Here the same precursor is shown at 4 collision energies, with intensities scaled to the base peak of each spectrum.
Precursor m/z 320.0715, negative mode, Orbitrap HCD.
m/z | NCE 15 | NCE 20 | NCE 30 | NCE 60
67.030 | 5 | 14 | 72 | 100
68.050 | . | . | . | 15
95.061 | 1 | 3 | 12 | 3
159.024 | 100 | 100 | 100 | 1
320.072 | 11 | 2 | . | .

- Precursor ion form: [M-H]-
- Identify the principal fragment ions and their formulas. 95.061 C5H7N2-; 67.030 C3H3N2-
- What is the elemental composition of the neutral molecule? C14H15N3O4S
- Structure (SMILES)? c1ccc2c(c1)N(S(=O)(=O)c1ccnn1CC)C(C(=O)O)C2
